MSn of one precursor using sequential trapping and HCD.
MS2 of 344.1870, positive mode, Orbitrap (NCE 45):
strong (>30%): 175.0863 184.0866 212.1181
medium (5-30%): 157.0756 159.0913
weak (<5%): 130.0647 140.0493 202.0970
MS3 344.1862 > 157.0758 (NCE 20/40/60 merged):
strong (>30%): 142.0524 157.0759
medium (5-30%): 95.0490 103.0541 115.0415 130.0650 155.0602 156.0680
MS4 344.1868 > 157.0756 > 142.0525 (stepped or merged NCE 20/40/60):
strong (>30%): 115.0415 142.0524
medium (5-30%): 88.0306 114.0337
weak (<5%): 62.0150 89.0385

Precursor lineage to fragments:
C21H22N5+ -(C11H13N3)-> C10H9N2+ -(CH3)-> C9H6N2+
ADDUCT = [M+H]+
FORMULA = C21H21N5
SMILES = Cc1nc2ccccc2n1C1CN(c2nc3c(cc2C#N)CCCC3)C1
